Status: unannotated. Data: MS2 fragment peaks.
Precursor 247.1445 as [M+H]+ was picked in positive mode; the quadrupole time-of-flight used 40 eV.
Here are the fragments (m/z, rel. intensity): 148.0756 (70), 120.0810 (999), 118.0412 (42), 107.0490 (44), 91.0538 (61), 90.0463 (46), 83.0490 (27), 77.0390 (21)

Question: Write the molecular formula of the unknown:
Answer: C14H18N2O2
Question: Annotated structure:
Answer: CNC(=O)c1ccc(CNC(=O)C2CC2C)cc1
